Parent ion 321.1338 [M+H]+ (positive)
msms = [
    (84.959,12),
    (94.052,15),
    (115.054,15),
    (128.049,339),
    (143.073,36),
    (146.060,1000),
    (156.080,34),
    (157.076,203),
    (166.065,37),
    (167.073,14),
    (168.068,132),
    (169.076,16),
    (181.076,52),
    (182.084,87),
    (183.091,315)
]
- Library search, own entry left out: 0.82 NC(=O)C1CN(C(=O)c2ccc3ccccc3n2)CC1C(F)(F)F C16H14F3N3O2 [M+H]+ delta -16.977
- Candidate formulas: C8H22FN4O6P (+1.3 ppm), C14H21FO7 (-1.9 ppm), C18H16N4O2 (-2.5 ppm), C13H24F4S2 (+3.0 ppm), C12H21ClF4N2O (-4.2 ppm); 25 CHNOPSFCl formulas within 5 ppm
- Elemental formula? C18H16N4O2
- PRECURSOR_FORMULA: C18H17N4O2+
- Can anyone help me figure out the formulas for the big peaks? 183.091 C12H11N2+, 182.084 C12H10N2+, 181.076 C12H9N2+, 168.068 C11H8N2+, 166.065 C12H8N+, 157.076 C10H9N2+, 146.060 C9H8NO+, 128.049 C9H6N+
- Note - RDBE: 13
- Substructures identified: amide; benzene ring; pyridine
- Translate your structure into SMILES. NC(=O)c1cc(OC2CN(c3ccc4ccccc4n3)C2)ccn1
- Instrument: Orbitrap ID-X
- Energy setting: NCE 60
